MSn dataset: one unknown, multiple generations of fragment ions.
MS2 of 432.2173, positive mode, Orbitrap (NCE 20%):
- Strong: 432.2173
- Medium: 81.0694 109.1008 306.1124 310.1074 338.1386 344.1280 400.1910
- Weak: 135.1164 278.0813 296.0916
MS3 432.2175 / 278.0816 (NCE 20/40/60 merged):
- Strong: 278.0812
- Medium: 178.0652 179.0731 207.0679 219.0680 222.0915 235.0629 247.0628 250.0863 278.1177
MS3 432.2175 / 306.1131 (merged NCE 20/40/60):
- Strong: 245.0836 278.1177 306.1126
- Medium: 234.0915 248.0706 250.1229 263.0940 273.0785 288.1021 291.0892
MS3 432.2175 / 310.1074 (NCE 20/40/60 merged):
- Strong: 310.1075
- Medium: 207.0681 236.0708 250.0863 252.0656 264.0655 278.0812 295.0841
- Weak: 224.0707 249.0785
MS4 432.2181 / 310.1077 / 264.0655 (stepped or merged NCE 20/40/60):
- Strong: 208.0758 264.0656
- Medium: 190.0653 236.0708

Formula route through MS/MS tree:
C27H30NO4+, minus C10H18O gives C17H12NO3+
C27H30NO4+, minus C8H14O gives C19H16NO3+
C27H30NO4+, minus C9H14 gives C18H16NO4+, minus C2H6O gives C16H10NO3+
ADDUCT: [M+H-H2O]+
FORMULA: C27H31NO5
CLASS: Quinolines and derivatives / Phenylquinolines
SMILES: COc1ccc(C2(O)c3c(ccc4c3OC(C)(CCC=C(C)C)C=C4)NC(=O)C2OC)cc1
